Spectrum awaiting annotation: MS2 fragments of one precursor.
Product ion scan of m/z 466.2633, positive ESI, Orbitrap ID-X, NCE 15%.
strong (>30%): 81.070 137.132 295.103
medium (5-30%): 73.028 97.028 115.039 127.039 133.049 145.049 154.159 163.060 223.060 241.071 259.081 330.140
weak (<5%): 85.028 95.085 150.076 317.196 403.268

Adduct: [M+NH4]+
Formula: C21H36O10
Class: Lipids and lipid-like molecules > Fatty Acyls > Fatty acyl glycosides
Smiles: C=CC(C)(CCC=C(C)C)OC1OC(COC2OCC(O)C(O)C2O)C(O)C(O)C1O
Name: (R)-Linalyl beta-vicianoside
